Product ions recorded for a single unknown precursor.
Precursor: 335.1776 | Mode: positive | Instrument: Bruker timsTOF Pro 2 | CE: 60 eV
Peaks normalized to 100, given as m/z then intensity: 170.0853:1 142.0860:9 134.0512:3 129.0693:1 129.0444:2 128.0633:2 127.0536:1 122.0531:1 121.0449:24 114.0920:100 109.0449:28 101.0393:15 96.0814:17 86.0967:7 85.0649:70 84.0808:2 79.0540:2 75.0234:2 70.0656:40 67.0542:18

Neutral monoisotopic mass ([M+H]+): 335.1776 - 1.0073 = 334.1703 Da
Against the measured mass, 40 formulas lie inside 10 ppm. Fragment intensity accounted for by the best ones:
C11H23FN8OS +1.1 ppm, 99%
C18H23FN2O3 +3.2 ppm, 100%
C12H24FN6O2P +6.2 ppm, 99%
C13H21F3N6O -7.7 ppm, 99%
C11H20F2N8O2 +7.8 ppm, 99%
Most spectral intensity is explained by C18H23FN2O3; it sits at +3.2 ppm with RDBE 8.
Sub-formulas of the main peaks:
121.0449 C8H6F+, loss of C10H18N2O3
114.0920 C6H12NO+, loss of C12H12FNO2
109.0449 C7H6F+, loss of C11H18N2O3; fluorobenzyl
85.0649 C5H9O+, loss of C13H15FN2O2
70.0656 C4H8N+, loss of C14H16FNO3
Compound: O=C(CN1CCCCC(O)C1=O)NCC1(c2ccc(F)cc2)CC1; Formula: C18H23FN2O3
